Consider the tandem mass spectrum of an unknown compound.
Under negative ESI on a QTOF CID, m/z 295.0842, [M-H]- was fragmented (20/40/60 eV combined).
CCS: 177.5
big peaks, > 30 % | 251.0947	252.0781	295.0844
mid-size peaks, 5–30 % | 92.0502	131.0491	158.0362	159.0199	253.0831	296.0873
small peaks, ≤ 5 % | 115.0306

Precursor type [M-H]-; M(neutral) = 295.0842 + 1.0073 = 296.0915 Da.
My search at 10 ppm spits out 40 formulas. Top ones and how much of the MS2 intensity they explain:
C7H14ClFN8O2 +0.8 ppm, 87%
C15H12N4O3 +1.8 ppm, 88%
C12H13FN4O4 -2.0 ppm, 88%
C9H13N8O2P +5.3 ppm, 88%
Parsimony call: C15H12N4O3 (+1.8 ppm, RDBE 12) beats C12H13FN4O4, which covers the fragments equally but needs more heteroatom kinds.
Fragment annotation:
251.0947 C14H11N4O-, loss of CO2
159.0199 C8H3N2O2-, loss of C7H8N2O
158.0362 C8H4N3O-, loss of C7H7NO2
92.0502 C6H6N-, loss of C9H5N3O3
Cleaved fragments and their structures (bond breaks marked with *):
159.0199 *c1ccc(-c2noc(=O)[nH]2)cc1
92.0502 *c1ccc(C)nc1
Identity: 6-methyl-N-[4-(5-oxo-4,5-dihydro-1,2,4-oxadiazol-3-yl)phenyl]pyridine-3-carboxamide, C15H12N4O3, structure Cc1ccc(C(=O)Nc2ccc(-c3noc(=O)[nH]3)cc2)cn1.
